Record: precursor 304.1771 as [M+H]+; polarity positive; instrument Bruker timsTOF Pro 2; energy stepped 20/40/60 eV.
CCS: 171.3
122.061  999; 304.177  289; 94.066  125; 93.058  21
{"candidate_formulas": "C7H23ClFN9O (0.0 ppm), C15H21N5O2 (+1.0 ppm), C12H25ClF3N3 (+3.0 ppm), C14H25NO6 (+5.4 ppm), C13H20F3N5 (+9.0 ppm); 14 CHNOPSFCl formulas within 10 ppm", "formula": "C15H21N5O2", "smiles": "CCn1cnnc1C1CN(Cc2ccc(OC)nc2)CCO1"}
